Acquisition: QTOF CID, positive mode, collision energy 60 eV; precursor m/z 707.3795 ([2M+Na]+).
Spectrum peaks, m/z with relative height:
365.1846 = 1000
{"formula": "C20H26N2O3", "fragments": "365.1846 C20H26N2NaO3+"}
